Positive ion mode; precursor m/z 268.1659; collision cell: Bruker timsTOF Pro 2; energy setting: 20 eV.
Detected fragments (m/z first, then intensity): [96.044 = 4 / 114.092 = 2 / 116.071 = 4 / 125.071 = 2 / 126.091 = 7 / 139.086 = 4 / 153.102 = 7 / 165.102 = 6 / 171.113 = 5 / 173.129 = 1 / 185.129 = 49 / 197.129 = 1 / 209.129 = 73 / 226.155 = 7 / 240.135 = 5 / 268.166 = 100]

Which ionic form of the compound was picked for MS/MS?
[M+H]+
Formula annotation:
C13H21N3O3
Library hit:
N-({4-[(3-methyl-1,2-oxazol-5-yl)methyl]-1,4-oxazepan-2-yl}methyl)acetamide
Predicted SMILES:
CC(=O)NCC1CN(Cc2cc(C)no2)CCCO1
